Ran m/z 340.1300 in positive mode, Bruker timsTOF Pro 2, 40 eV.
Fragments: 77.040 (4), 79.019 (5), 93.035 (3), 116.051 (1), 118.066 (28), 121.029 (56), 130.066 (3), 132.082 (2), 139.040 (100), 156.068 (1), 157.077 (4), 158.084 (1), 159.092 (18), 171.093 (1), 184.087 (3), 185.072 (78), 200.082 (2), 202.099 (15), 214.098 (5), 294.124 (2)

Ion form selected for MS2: [M+H]+
Exact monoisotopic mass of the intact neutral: 339.1219
Precursor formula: C18H18N3O4+
For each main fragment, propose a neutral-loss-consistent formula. 202.099 C11H12N3O+; 185.072 C11H9N2O+; 159.092 C10H11N2+; 139.040 C7H7O3+; 121.029 C7H5O2+
Write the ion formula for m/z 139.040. C7H7O3+
Interpret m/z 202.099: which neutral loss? C7H6O3
Motif-indicating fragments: 77.040 = phenyl
Which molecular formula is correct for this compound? C18H17N3O4
Determine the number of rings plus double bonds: 12
Which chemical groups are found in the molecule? carboxylic acid, amide, benzene ring, furan, pyrazole
Inferred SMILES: Cc1oc(CNC(=O)c2cnn(-c3ccccc3)c2C)cc1C(=O)O
